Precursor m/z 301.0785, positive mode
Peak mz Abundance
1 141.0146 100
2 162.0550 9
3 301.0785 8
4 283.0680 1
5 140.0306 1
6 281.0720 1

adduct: [M+H]+
neutral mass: 300.0710
formula: C16H10F2N2O2
fragments: 141.0146 C7H3F2O+
smiles: O=C(Nc1nc(-c2ccccc2)co1)c1ccc(F)cc1F
instrument: Orbitrap ID-X
collision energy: NCE 30%
